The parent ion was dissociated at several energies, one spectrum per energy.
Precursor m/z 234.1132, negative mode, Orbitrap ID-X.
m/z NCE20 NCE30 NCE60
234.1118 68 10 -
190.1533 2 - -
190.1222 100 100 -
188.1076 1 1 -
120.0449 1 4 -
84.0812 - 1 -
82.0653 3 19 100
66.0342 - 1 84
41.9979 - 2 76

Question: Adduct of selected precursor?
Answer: [M-H]-
Question: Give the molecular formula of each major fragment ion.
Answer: 41.9979 CNO-
Question: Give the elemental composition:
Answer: C13H17NO3
Question: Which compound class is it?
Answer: Amino acids, peptides, and analogues
Question: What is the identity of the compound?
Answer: Benzoyl-dl-leucine
Question: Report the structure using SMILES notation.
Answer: O=C(O)C(CC(C)C)NC(=O)c1ccccc1
